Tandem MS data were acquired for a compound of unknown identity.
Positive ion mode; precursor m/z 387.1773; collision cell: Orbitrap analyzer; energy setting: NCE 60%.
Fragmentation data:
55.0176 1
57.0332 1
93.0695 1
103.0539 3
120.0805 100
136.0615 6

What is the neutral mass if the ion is [M+H]+? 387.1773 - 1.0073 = 386.1700 Da.
Candidates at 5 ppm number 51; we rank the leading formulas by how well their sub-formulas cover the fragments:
C18H22N6O4 -0.6 ppm, 100%
C13H23ClN10O2 +1.6 ppm, 100%
C12H23N10O3P +2.1 ppm, 100%
C15H23FN6O5 -3.6 ppm, 100%
Equal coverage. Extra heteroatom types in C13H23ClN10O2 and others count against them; C18H22N6O4 stands (-0.6 ppm, RDBE 11).
Fragments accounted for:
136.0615 C5H6N5+, loss of C13H17NO4; protonated adenine
120.0805 C8H10N+, loss of C10H13N5O4
Substructures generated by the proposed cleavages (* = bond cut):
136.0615 *Nc1ncnc2c1ncn2*
120.0805 *CCc1ccc(N)cc1
Result: APNEA | C18H22N6O4 | Nc1ccc(CCNc2ncnc3c2ncn3C2OC(CO)C(O)C2O)cc1
Alternative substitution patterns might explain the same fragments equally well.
